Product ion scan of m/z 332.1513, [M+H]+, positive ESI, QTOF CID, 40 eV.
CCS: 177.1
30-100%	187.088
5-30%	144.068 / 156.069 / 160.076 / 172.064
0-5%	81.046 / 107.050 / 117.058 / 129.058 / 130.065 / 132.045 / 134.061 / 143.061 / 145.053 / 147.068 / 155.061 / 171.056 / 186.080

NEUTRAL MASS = 331.1433
PRECURSOR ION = C19H18N5O+
FRAGMENTS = 187.088 C11H11N2O+, 171.056 C10H7N2O+, 156.069 C10H8N2+, 155.061 C10H7N2+, 144.068 C9H8N2+, 143.061 C9H7N2+
FORMULA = C19H17N5O
RDBE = 14
GROUPS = methoxy; aniline nitrogen; benzene ring; pyrazole
SMILES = COc1ccc(-n2ccc(CNc3cnc4ccccc4n3)n2)cc1
